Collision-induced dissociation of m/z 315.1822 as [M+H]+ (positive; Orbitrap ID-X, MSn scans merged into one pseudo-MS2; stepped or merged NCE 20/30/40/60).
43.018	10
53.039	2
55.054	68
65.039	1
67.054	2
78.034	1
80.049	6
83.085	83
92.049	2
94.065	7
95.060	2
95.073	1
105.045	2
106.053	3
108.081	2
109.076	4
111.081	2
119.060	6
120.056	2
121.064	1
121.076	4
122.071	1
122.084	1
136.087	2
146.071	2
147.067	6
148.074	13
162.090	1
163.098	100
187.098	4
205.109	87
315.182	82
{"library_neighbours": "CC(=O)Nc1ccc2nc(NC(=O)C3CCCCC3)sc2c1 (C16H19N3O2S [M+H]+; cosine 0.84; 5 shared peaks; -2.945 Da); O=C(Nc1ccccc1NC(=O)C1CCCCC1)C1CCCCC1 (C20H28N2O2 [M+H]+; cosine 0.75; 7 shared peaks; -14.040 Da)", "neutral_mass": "314.1743", "candidate_formulas": "C9H24ClFN8O (+1.1 ppm), C8H24FN8O2P (+1.7 ppm), C17H22N4O2 (+2.1 ppm), C13H27FO7 (+2.7 ppm); 14 CHNOPSFCl formulas within 5 ppm", "formula": "C17H22N4O2", "precursor_ion": "C17H23N4O2+", "groups": "amide; pyridine", "smiles": "Cc1cc(C)c(-c2noc(C)n2)c(NC(=O)C2CCCCC2)n1", "name": "N-[4,6-DIMETHYL-3-(5-METHYL-1,2,4-OXADIAZOL-3-YL)PYRIDIN-2-YL]CYCLOHEXANECARBOXAMIDE"}
